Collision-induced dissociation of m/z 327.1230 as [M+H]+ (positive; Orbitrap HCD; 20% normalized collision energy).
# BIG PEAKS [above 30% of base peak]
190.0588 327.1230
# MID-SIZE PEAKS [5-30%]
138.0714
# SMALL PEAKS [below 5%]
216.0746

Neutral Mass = 326.1155
Candidate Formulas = C10H20FN4O5P (+0.6 ppm), C15H14F4N4 (+0.8 ppm), C20H14N4O (-3.2 ppm), C13H19N4O4P (+4.1 ppm); 28 CHNOPSFCl formulas within 5 ppm
Formula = C15H14F4N4
Fragments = 190.0588 C7H7F3N3+, 138.0714 C8H9FN+
Groups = aniline nitrogen, benzene ring, piperazine, pyrimidine, trifluoromethyl, aryl fluoride
Smiles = c1(C(F)(F)F)ccnc(N2CCN(c3ccc(F)cc3)CC2)n1
Name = 2-[4-(4-fluorophenyl)piperazin-1-yl]-4-(trifluoromethyl)pyrimidine
